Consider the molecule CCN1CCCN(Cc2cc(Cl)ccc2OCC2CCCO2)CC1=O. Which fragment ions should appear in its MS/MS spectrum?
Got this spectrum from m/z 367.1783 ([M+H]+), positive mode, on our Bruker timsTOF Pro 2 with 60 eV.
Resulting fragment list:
77.040 = 8 [C6H5+]
89.039 = 9 [C7H5+]
91.055 = 27 [C7H7+]
113.016 = 6 [C6H6Cl+]
115.055 = 51
117.071 = 48
125.016 = 73 [C7H6Cl+]
131.050 = 41 [C9H7O+]
139.032 = 11 [C8H8Cl+]
141.011 = 17 [C7H6ClO+]
145.066 = 29 [C10H9O+]
146.074 = 100
153.048 = 29 [C9H10Cl+]
155.027 = 31 [C8H8ClO+]
179.027 = 19 [C10H8ClO+]
181.042 = 9 [C10H10ClO+]
CCS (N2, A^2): 183.3
